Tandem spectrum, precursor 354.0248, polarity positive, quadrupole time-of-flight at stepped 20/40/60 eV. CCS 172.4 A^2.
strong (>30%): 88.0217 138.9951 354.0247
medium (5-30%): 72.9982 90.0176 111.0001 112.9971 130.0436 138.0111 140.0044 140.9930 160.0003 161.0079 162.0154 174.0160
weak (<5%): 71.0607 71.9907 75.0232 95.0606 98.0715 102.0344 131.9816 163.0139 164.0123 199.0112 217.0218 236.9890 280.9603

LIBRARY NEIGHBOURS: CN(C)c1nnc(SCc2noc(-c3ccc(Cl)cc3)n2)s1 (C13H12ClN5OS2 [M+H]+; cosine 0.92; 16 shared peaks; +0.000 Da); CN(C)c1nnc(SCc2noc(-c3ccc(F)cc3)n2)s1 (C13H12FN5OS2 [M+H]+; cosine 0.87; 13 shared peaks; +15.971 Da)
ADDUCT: [M+H]+
FORMULA: C13H12ClN5OS2
FRAGMENTS: 162.0154 C4H8N3S2+; 130.0436 C4H8N3S+; 111.0001 C6H4Cl+
NAME: 5-({[5-(2-chlorophenyl)-1,2,4-oxadiazol-3-yl]methyl}sulfanyl)-N,N-dimethyl-1,3,4-thiadiazol-2-amine
SMILES: o1nc(CSc2nnc(N(C)C)s2)nc1-c1ccccc1Cl
